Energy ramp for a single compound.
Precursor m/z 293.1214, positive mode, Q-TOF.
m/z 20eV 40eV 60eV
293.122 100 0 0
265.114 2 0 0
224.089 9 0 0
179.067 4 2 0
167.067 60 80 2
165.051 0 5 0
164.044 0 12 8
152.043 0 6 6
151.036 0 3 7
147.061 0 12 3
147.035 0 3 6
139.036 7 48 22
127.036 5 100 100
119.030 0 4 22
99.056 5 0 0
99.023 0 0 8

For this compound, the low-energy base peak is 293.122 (C14H15F2N4O+) and the high-energy base peak is 127.036 (C7H5F2+).
ADDUCT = [M+H]+
FRAGMENTS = 167.067 C10H9F2+; 164.044 C10H6F2+; 147.061 C10H8F+; 139.036 C8H5F2+; 127.036 C7H5F2+; 119.030 C8H4F+
FORMULA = C14H14F2N4O
SMILES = O=C(Cn1ccnn1)NCC1(c2ccc(F)cc2F)CC1
